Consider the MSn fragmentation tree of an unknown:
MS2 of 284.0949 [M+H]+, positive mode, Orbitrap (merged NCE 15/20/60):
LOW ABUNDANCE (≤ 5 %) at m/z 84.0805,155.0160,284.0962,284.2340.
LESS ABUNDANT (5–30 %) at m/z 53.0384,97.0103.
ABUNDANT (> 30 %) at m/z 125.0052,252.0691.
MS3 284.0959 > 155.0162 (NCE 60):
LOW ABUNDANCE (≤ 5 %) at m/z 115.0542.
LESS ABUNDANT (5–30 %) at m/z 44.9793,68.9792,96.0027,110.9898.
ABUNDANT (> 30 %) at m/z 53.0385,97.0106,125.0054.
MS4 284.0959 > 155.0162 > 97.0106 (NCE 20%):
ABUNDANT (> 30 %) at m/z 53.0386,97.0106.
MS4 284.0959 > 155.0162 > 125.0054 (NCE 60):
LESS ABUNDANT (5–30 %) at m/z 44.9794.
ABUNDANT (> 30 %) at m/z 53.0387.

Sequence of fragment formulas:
C13H18NO4S+ -(C6H11NO2)-> C7H7O2S+ -(C2H2O2)-> C5H5S+
C13H18NO4S+ -(C6H11NO2)-> C7H7O2S+ -(CH2O)-> C6H5OS+
1. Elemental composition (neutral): C13H17NO4S
2. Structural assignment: COCc1ccsc1C(=O)N1CCCC(C(=O)O)C1
